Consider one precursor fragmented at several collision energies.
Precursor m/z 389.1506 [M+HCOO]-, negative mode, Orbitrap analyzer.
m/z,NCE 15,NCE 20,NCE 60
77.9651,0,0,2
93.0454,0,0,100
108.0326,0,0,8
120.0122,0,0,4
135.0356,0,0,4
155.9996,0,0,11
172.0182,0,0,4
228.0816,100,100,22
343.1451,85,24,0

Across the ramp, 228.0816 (C9H14N3O2S-) is the base peak at the low end and 93.0454 (C5H5N2-) at the high end.
1. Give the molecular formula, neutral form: C14H24N4O4S
2. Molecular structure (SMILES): CCC(CO)NC(=O)Nc1ccc(S(=O)(=O)NC(C)(C)C)cn1
